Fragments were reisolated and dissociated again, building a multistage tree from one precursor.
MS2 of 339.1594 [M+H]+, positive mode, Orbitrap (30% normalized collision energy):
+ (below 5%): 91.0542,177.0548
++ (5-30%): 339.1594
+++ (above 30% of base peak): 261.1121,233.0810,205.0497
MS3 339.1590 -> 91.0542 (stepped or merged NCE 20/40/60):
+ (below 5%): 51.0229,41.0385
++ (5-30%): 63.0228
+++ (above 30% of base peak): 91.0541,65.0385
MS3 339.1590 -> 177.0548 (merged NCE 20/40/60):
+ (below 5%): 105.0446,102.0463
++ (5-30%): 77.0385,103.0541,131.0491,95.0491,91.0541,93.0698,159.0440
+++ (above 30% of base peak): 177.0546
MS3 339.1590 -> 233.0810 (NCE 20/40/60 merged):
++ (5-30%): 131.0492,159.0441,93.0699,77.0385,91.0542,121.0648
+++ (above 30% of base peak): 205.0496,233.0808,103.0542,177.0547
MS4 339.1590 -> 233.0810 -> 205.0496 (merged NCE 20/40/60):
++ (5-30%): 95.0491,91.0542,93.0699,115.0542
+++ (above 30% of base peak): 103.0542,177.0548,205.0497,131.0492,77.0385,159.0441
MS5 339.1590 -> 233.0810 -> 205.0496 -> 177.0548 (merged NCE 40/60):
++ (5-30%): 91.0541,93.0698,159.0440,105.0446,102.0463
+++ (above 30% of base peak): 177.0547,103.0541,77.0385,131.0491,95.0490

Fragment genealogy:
C21H23O4+ -(C14H16O4)-> C7H7+
C21H23O4+ -(C8H10)-> C13H13O4+ -(C2H4)-> C11H9O4+ -(CO)-> C10H9O3+
{"formula": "C21H22O4", "smiles": "CCOc1ccc2c(C)c(Cc3ccccc3)c(=O)oc2c1OCC"}
